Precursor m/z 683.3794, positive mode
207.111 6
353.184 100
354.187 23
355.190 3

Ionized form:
[2M+Na]+
MolecularFormula:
C19H26N2O3
Connectivity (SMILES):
CC(=O)NC1(C(=O)NC2COc3c2ccc(C)c3C)CCCCC1
Instrument:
Bruker timsTOF Pro 2
Collision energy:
40 eV
Collision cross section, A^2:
267.4
